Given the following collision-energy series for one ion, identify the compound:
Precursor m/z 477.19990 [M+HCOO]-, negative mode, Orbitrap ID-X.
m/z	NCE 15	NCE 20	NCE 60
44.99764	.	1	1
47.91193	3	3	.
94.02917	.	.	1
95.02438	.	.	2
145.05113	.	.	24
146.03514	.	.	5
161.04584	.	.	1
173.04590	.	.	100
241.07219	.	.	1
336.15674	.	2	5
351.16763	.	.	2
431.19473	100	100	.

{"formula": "C22H24N8O2", "smiles": "O=C(CCc1nnc2ccc(NCc3ccco3)nn12)N1CCN(c2ccccn2)CC1"}
